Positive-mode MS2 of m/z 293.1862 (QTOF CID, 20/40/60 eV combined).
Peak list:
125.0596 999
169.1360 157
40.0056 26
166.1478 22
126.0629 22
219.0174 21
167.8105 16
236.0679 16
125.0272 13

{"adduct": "[M+H]+", "neutral_mass": "292.1787", "formula": "C16H24N2O3", "smiles": "o1c(COC)ccc1CN1CCCCC1C1CNC(=O)C1"}
